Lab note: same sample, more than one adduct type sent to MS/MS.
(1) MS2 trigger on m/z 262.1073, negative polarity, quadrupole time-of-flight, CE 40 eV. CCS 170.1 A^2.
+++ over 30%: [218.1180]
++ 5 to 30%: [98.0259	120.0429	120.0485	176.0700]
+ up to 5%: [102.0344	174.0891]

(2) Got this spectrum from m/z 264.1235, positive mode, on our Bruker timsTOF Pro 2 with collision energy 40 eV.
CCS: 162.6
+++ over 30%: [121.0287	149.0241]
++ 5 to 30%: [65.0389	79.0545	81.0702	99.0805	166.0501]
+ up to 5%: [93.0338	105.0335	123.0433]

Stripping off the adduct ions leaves 263.1146 from 262.1073 as [M-H]-; 263.1162 from 264.1235 as [M+H]+.
Formula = C14H17NO4
Fragments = from the [M-H]- precursor, 218.1180 C13H16NO2-; 176.0700 C10H10NO2-; 102.0344 C7H4N-; 98.0259 C4H4NO2-
Smiles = CC1(CNC(=O)c2cccc(C(=O)O)c2)CCCO1
